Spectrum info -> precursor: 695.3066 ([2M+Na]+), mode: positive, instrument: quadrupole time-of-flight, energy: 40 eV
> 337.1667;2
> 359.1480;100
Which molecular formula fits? C19H20N4O2.
